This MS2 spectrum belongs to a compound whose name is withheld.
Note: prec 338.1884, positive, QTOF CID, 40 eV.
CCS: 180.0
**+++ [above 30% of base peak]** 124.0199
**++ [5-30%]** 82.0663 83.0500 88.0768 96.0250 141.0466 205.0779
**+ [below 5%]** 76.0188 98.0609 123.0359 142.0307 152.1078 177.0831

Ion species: [M+H]+
Peak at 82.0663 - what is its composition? C5H8N+
State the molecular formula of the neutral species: C17H24FN3O3
Functional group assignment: amide; tertiary amine; pyridine; morpholine; aryl fluoride
Enter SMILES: CCOC1CC(CNC(=O)c2ccncc2F)(N2CCOCC2)C1
